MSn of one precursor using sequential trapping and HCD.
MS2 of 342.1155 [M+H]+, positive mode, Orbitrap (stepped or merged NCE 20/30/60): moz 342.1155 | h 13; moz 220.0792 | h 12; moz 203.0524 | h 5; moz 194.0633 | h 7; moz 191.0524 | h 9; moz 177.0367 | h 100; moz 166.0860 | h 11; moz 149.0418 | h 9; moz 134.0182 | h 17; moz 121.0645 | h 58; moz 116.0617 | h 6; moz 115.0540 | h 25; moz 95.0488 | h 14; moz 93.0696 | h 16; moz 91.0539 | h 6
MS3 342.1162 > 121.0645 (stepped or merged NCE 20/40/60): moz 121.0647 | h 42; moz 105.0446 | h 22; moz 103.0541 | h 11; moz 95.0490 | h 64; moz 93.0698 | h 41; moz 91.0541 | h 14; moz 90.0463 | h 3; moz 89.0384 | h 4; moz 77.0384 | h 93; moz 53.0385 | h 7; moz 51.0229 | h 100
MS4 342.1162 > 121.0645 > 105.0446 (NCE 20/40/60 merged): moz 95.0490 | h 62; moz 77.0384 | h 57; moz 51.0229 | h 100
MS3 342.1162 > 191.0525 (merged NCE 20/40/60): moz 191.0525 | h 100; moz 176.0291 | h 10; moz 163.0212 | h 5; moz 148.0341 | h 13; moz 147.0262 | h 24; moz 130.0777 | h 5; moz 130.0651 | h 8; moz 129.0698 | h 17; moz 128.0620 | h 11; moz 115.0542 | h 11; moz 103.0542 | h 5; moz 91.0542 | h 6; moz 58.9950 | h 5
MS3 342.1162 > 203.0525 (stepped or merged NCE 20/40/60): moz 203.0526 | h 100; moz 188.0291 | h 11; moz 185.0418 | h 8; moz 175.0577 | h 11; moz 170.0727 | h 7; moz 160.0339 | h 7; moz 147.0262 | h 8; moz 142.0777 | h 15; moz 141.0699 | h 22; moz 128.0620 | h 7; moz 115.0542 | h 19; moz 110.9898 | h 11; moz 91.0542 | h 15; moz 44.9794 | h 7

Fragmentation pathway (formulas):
C19H20NO3S+ -(C11H11NO2S)-> C8H9O+
{"formula": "C19H19NO3S", "smiles": "CC(Oc1ccccc1)C(=O)NCCc1ccc(-c2ccoc2)s1"}
